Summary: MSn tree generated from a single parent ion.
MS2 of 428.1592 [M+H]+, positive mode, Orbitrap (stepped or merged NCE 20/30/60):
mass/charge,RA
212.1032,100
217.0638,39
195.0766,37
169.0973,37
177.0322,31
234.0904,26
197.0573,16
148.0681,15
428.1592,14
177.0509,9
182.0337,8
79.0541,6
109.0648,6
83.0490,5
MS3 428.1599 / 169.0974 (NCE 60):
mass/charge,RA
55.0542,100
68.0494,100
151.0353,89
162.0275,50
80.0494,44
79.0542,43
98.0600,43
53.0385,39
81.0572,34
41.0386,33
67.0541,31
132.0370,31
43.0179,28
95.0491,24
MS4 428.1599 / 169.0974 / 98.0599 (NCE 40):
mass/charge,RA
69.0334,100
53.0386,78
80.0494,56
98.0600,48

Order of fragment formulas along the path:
C20H22F4N3O3+, minus C12H9F4NO gives C8H13N2O2+, minus C3H5NO gives C5H8NO+
1. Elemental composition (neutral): C20H21F4N3O3
2. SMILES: O=C(NCC1(c2cc(F)cc(C(F)(F)F)c2)CC1)Nc1cc(C2CCOCC2)on1
